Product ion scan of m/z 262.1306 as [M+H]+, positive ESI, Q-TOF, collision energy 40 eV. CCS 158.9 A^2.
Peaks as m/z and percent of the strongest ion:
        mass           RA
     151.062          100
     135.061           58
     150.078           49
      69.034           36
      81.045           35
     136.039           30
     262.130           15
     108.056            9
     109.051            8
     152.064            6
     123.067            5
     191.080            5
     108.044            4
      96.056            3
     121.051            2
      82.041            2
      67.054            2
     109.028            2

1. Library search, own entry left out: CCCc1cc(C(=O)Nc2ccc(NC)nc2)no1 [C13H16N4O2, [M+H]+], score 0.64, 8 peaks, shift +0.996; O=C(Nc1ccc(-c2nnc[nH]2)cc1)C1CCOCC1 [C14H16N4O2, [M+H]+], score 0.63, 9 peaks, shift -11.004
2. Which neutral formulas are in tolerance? C7H18F3N5S (-0.7 ppm), C12H15N5O2 (+2.9 ppm), C12H23NOS2 (+4.7 ppm), C9H19ClF3N3 (+5.2 ppm), C6H17F2N5O4 (-5.9 ppm); 11 CHNOPSFCl formulas within 10 ppm
3. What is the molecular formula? C12H15N5O2
4. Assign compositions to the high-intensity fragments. 150.078 C6H8N5+; 136.039 C7H6NO2+; 108.056 C5H6N3+; 81.045 C4H5N2+; 69.034 C4H5O+
5. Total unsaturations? 8
6. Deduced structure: CNc1cnc(-c2noc(CC3CCOC3)n2)cn1
